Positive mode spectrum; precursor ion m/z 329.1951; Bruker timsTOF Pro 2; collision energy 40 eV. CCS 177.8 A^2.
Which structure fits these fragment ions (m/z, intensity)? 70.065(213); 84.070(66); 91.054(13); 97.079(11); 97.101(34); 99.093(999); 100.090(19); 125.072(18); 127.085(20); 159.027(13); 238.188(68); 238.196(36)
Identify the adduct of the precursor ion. [M+Na]+. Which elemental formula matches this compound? C16H26N4O2. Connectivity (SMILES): CC1(CNC(=O)N2CCN(Cc3ccon3)CC2)CCCC1.
